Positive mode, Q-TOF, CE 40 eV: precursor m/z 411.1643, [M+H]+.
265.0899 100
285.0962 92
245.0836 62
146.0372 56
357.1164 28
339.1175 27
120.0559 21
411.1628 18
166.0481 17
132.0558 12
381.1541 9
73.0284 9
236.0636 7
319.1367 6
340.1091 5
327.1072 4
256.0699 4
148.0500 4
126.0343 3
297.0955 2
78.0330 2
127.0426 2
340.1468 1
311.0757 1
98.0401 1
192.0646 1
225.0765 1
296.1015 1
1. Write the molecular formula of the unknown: C19H21F3N4O3
2. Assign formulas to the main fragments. 285.0962 C12H12F3N4O+, 265.0899 C12H11F2N4O+, 245.0836 C12H10FN4O+
3. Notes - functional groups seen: amide, pyridine, pyrrolidine, trifluoromethyl
4. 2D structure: C1N(C(=O)CCOCC2CC2)CCC1(c1nc(-c2cccnc2)no1)C(F)(F)F
